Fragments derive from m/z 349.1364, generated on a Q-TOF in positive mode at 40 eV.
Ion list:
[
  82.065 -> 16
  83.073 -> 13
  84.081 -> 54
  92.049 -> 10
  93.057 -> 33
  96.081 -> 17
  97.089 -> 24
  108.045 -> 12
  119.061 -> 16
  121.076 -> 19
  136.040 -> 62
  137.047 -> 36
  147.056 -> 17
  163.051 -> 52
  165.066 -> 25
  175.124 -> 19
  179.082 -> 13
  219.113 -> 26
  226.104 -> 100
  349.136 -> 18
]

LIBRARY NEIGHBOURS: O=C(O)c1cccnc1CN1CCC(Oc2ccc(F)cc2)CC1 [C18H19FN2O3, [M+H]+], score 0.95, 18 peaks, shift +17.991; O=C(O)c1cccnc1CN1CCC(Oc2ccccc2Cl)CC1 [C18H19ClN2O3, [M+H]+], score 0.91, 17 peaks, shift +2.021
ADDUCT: [M+H]+
FORMULA: C18H18F2N2O3
FRAGMENTS: 226.104 C12H14F2NO+, 137.047 C7H7NO2+, 136.040 C7H6NO2+, 93.057 C6H7N+, 84.081 C5H10N+
SMILES: O=C(O)c1cccnc1CN1CCC(Oc2ccc(F)cc2F)CC1
